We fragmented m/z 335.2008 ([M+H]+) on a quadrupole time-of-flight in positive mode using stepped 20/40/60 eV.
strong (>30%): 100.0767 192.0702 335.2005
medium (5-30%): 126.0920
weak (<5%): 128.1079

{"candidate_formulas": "C15H30N2O4S (+2.7 ppm), C16H31O5P (+7.8 ppm), C20H30O2S (-9.4 ppm); 28 CHNOPSFCl formulas within 10 ppm", "formula": "C15H30N2O4S", "fragments": "192.0702 C7H14NO3S+; 126.0920 C7H12NO+; 100.0767 C5H10NO+", "smiles": "CC(C)(C)C1CN(S(=O)(=O)CCCN2CCOCC2)CCO1"}
